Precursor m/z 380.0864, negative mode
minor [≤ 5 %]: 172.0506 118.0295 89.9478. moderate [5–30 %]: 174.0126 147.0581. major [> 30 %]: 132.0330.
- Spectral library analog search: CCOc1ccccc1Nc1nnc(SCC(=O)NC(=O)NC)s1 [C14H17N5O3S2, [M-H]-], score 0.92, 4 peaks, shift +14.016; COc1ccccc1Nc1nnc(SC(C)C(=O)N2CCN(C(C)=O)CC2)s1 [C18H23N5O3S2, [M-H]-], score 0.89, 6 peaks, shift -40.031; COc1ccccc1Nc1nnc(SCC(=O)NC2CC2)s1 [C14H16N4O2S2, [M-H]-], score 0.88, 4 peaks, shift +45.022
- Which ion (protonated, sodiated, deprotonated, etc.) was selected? [M-H]-
- Formula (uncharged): C15H19N5O3S2
- DBE: 9
- Key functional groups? amide; imide; methoxy; aniline nitrogen; urea; thioether; benzene ring
- Proposed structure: CCNC(=O)NC(=O)C(C)Sc1nnc(Nc2ccccc2OC)s1
- MS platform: Bruker timsTOF Pro 2
- Energy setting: 60 eV
- CCS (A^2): 194.8
